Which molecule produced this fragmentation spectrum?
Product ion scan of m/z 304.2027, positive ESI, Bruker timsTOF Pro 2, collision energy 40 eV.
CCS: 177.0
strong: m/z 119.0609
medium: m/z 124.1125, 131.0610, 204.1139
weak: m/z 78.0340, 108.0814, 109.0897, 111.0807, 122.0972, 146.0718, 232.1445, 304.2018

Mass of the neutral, [M+H]+ basis: 304.2027 - 1.0073 = 303.1954 Da
Formula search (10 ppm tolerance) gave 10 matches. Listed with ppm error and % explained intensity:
C17H25N3O2 +2.5 ppm, 100%
C15H30NO3P -3.0 ppm, 97%
C16H30ClNO2 -3.6 ppm, 94%
C10H22FN9O +7.5 ppm, 16%
Chosen: C17H25N3O2. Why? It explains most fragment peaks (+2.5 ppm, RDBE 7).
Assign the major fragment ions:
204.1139 C11H14N3O+, loss of C6H12O
131.0610 C8H7N2+, loss of C9H19NO2
124.1125 C8H14N+, loss of C9H12N2O2
119.0609 C7H7N2+, loss of C10H19NO2
Answer: C17H25N3O2, CCOC1CC(O)(CNCc2cnc3ccccn23)C1(C)C
